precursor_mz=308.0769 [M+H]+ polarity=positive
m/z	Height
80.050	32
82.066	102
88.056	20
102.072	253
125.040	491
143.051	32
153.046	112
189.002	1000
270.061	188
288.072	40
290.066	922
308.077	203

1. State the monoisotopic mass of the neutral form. 307.0690
2. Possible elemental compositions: C12H15F2NO4S (+2.1 ppm), C9H14ClN5O5 (+4.2 ppm), C12H19Cl2N3S (+6.3 ppm), C11H18Cl2F3NO (-6.9 ppm), C9H15FN5O2PS (+9.2 ppm); 57 CHNOPSFCl formulas within 10 ppm
3. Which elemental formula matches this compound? C12H15F2NO4S
4. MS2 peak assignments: 290.066 C12H14F2NO3S+, 288.072 C12H15FNO4S+, 189.002 C7H6FO3S+, 153.046 C4H11NO3S+, 125.040 C7H6FO+, 102.072 C5H9FN+, 82.066 C5H8N+, 80.050 C5H6N+
5. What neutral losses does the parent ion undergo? H2O (water) to 290.066, FH (hydrogen fluoride) to 288.072
6. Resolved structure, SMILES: COc1cc(S(=O)(=O)N2CC(F)CC2CO)ccc1F
7. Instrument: Bruker timsTOF Pro 2
8. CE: 20 eV
9. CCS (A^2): 161.2
